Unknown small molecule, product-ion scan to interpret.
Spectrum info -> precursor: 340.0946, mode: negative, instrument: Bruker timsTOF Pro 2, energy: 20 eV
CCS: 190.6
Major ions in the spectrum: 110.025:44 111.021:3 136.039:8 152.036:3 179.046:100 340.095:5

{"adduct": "[M-H]-", "formula": "C17H15N3O5", "smiles": "COC(=O)c1ccc(-c2noc(C(C)NC(=O)c3ccoc3)n2)cc1"}
